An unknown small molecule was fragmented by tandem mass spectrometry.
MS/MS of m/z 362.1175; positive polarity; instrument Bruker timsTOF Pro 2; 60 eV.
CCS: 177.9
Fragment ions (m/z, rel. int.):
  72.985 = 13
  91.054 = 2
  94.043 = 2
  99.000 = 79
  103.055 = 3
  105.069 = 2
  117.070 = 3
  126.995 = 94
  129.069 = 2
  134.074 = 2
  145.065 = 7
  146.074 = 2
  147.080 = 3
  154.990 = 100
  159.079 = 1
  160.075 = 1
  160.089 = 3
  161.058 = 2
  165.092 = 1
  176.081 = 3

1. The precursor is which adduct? [M+H]+
2. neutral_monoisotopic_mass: 361.1081
3. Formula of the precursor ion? C19H21ClNO4+
4. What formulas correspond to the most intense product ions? 154.990 C7H4ClO2+, 147.080 C10H11O+, 145.065 C10H9O+, 126.995 C6H4ClO+, 117.070 C9H9+, 99.000 C5H4Cl+
5. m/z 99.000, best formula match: C5H4Cl+
6. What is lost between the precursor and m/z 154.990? C12H17NO2
7. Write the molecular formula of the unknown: C19H20ClNO4
8. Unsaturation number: 10
9. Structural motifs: amide, phenol, methoxy, benzene ring, aryl chloride
10. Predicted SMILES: COc1cc2c(cc1OC)CCN(C(=O)c1cc(O)ccc1Cl)CC2
11. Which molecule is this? 4-chloro-3-(7,8-dimethoxy-2,3,4,5-tetrahydro-1H-3-benzazepine-3-carbonyl)phenol
